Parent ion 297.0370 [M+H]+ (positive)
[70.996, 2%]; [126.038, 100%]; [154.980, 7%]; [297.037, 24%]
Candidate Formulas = C11H12Cl2F2N2O (+0.8 ppm), C12H12N2O3S2 (+2.7 ppm), C9H10F6O2S (-2.9 ppm), C17H9FO2S (-3.4 ppm), C10H3F3N6O2 (+9.3 ppm); 73 CHNOPSFCl formulas within 10 ppm
Formula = C12H12N2O3S2
Name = 5-{[(2-ethyl-1,3-thiazol-4-yl)methyl]carbamoyl}thiophene-2-carboxylic acid
Smiles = CCc1nc(CNC(=O)c2ccc(C(=O)O)s2)cs1
Instrument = Bruker timsTOF Pro 2
Collision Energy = 20 eV
Ccs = 168.3
